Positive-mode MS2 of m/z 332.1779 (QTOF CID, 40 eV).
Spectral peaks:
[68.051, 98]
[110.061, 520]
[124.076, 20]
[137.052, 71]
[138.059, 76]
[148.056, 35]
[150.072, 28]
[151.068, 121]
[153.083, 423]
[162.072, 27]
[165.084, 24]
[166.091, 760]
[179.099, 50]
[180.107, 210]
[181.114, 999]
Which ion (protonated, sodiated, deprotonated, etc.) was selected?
[M+H]+
Anyone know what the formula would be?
C18H22FN3O2
What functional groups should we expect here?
amide, aniline nitrogen, benzene ring, aryl fluoride
Q: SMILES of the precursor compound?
Cc1noc(C)c1CCC(=O)N1CCCN(C)c2ccc(F)cc21
